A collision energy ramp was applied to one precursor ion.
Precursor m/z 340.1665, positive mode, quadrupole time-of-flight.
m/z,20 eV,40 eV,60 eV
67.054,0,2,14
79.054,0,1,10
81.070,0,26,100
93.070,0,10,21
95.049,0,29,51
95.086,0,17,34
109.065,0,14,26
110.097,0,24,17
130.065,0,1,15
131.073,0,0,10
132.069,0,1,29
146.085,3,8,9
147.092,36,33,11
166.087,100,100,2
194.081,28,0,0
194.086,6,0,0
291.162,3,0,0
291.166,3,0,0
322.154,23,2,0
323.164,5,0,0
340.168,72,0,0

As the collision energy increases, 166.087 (C9H12NO2+) gives way to 81.070 (C6H9+) as the dominant ion.
{"adduct": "[M+H]+", "formula": "C19H21N3O3", "smiles": "Cc1cc2cc(NC(=O)CN3C(=O)C4CCCCC4C3=O)ccc2[nH]1"}
